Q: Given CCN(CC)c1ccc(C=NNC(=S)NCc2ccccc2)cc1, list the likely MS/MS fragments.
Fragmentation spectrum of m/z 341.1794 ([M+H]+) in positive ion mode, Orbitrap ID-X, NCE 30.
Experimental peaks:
176.131: 100 (C11H16N2+)
175.123: 44 (C11H15N2+)
149.120: 33 (C10H15N+)
234.106: 30 (C12H16N3S+)
161.107: 7 (C10H13N2+)
148.099: 6 (C9H12N2+)
177.138: 5 (C11H17N2+)
134.096: 4 (C9H12N+)
91.054: 2 (C7H7+)
233.098: 2 (C12H15N3S+)
